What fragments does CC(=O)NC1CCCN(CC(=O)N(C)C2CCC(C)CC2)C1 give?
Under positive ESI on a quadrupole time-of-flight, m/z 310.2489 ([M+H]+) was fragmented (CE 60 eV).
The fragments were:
m/z (Th)	rel_int	label
96.0812	100	C6H10N+
84.0809	30	C5H10N+
126.0917	18	C7H12NO+
81.0574	6	C5H7N+
155.1185	5	C8H15N2O+
68.0498	5	C4H6N+
94.0652	4	C6H8N+
80.0495	4	C5H6N+
70.0652	2	C4H8N+
CCS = 183.5
